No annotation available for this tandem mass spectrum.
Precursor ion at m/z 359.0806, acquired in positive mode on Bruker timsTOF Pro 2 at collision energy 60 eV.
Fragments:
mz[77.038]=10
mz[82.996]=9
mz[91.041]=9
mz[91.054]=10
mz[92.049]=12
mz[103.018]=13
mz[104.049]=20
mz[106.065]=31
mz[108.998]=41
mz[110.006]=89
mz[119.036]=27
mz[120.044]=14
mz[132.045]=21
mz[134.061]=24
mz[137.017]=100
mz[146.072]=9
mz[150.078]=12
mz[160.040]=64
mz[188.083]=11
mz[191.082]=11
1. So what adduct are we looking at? [M+H]+
2. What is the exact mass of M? 358.0736
3. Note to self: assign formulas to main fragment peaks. 160.040 C9H6NO2+, 137.017 C6H5N2S+, 106.065 C7H8N+
4. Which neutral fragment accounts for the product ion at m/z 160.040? C7H9N3O2S
5. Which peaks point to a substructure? 77.038 = phenyl
6. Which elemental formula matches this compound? C16H14N4O4S
7. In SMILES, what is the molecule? CNC(=O)c1ccc(NC(=O)Cn2c(-c3cccs3)noc2=O)cc1
